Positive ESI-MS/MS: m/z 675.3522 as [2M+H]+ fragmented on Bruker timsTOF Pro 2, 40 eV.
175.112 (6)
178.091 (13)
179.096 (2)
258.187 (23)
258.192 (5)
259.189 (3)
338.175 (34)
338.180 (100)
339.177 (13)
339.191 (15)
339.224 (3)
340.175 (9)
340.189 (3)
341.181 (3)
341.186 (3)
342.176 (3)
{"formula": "C18H27NO3S", "fragments": "338.180 C18H28NO3S+; 258.187 C17H24NO+; 178.091 C7H16NO2S+; 175.112 C12H15O+", "smiles": "CCCC(C(=O)NC1CCCC(S(C)(=O)=O)C1)c1ccccc1"}
